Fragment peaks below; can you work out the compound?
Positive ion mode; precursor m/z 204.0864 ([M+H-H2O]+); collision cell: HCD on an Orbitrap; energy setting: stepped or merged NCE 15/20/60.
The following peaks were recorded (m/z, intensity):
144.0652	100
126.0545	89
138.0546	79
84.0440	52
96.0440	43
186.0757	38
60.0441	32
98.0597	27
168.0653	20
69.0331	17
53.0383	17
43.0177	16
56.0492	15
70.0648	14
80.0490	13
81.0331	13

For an [M+H-H2O]+ ion, the uncharged species has mass 204.0864 + 17.0033 = 221.0897 Da.
Note: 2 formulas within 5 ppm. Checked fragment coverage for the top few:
C8H15NO6 -1.1 ppm, 83%
Fragment-based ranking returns C8H15NO6; error = -1.1 ppm, RDBE = 2.
Fragment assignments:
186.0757 C8H12NO4+, loss of water (H2O)
144.0652 C6H10NO3+, loss of C2H4O2
138.0546 C7H8NO2+, loss of CH6O3
126.0545 C6H8NO2+, loss of C2H6O3
96.0440 C5H6NO+, loss of C3H8O4
84.0440 C4H6NO+, loss of C4H8O4
60.0441 C2H6NO+, loss of C6H8O4
Fragments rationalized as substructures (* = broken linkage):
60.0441 *NC(C)=O
Class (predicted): Organic oxygen compounds / Organooxygen compounds
Identified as CC(=O)NC(C=O)C(O)C(O)C(O)CO (molecular formula C8H15NO6).
